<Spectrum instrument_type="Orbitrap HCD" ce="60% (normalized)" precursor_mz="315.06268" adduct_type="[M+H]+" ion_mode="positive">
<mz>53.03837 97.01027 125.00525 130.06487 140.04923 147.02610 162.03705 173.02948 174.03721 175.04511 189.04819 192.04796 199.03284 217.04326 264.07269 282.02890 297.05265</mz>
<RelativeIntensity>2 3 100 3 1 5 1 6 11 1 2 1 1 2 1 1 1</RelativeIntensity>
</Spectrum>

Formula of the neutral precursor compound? C16H14N2OS2. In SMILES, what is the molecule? Cc1ccc(C(=O)NCc2cncc(-c3cccs3)c2)s1.
